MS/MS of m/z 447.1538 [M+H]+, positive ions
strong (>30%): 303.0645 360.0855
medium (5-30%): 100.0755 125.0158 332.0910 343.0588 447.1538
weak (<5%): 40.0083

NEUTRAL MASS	446.1469
FORMULA	C20H23ClN6O4
NEUTRAL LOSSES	C4H9NO (morpholine) to 360.0855
DIAGNOSTIC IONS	125.0158 = chlorobenzyl; 100.0755 = methylene-morpholinium
RDBE	12
SMILES	Cn1c(=O)n(Cc2ccc(Cl)cc2)c(=O)c2c1nc(CN1CCOCC1)n2CC(N)=O
INSTRUMENT	Orbitrap ID-X
COLLISION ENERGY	NCE 30%
